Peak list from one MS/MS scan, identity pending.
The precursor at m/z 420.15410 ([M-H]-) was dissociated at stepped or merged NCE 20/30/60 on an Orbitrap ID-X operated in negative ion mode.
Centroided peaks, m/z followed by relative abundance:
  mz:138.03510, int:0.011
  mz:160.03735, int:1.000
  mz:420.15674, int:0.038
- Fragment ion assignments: 160.03735 C7H5F3N-
- Loss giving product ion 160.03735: C14H16N2O3
- Formula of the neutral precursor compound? C21H22F3N3O3
- Groups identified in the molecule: lactam; urea; benzene ring; trifluoromethyl
- Proposed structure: c1(NC(=O)NCC2CC(=O)N(c3ccc(OCC)cc3)C2)ccc(C(F)(F)F)cc1
